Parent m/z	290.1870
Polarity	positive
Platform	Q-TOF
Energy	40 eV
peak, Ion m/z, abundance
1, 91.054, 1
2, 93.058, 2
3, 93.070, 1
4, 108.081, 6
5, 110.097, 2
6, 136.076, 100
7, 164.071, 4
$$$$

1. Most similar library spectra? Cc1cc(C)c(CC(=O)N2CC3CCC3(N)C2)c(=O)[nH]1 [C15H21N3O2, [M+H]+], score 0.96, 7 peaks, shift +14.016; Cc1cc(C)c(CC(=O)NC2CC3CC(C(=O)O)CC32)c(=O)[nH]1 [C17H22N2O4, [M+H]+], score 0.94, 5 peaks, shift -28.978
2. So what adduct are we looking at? [M+H]+
3. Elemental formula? C16H23N3O2
4. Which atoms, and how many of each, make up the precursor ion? C16H24N3O2+
5. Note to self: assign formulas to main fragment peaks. 164.071 C9H10NO2+; 136.076 C8H10NO+; 108.081 C7H10N+
6. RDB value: 7
7. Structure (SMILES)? Cc1cc(C)c(CC(=O)NC2CC(N)C23CCC3)c(=O)[nH]1
8. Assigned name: N-{3-aminospiro[3.3]heptan-1-yl}-2-(4,6-dimethyl-2-oxo-1,2-dihydropyridin-3-yl)acetamide
